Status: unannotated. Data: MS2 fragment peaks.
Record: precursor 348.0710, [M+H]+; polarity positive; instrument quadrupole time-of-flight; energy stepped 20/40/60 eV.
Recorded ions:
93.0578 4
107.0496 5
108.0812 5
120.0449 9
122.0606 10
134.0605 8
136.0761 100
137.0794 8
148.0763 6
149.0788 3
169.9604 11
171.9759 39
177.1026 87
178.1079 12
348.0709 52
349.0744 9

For [M+H]+ the neutral molecule weighs 348.0710 - 1.0073 = 347.0637.
Allowing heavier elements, C16H18BrN3O fits at +1.2 ppm (RDBE 9).
So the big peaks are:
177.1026 C10H13N2O+, loss of C6H6BrN
171.9759 C6H7BrN+, loss of C10H12N2O
169.9604 C6H5BrN+, loss of C10H14N2O
136.0761 C8H10NO+, loss of C8H9BrN2
122.0606 C7H8NO+, loss of C9H11BrN2
Observed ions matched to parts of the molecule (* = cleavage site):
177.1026 *N1CCN(c2ccccc2O)CC1
171.9759 *Cc1cncc(Br)c1
169.9604 *Cc1cncc(Br)c1
Everything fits Oc1ccccc1N1CCN(Cc2cncc(Br)c2)CC1, a C16H18BrN3O molecule.
